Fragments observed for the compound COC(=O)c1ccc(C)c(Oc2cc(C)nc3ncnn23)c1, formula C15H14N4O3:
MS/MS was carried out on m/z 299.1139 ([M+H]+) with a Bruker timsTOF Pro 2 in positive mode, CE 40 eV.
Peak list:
89.0396 12 C7H5+
91.0552 15 C7H7+
109.0520 20 C4H5N4+
121.0656 26 C8H9O+
149.0603 11 C9H9O2+
151.0622 21 C6H7N4O+
257.1039 100 C13H13N4O2+
299.1149 12 C15H15N4O3+
Collision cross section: 172.3
